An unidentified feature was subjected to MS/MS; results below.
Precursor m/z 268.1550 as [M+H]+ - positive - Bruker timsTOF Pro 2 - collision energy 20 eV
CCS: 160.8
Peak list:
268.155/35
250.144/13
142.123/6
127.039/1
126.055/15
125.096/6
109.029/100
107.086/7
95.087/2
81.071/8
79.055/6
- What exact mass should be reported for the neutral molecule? 267.1471
- Ion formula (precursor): C14H22NO4+
- Major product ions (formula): 250.144 C14H20NO3+, 126.055 C6H8NO2+, 109.029 C6H5O2+, 107.086 C8H11+, 81.071 C6H9+
- Deduce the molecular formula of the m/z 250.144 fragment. C14H20NO3+
- Name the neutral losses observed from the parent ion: H2O (water) to 250.144
- Identify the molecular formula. C14H21NO4
- Double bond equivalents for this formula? 5
- Please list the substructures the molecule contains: amide; alcohol; furan
- Compound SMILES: Cc1occc1C(=O)NC(CCO)C1CCOCC1
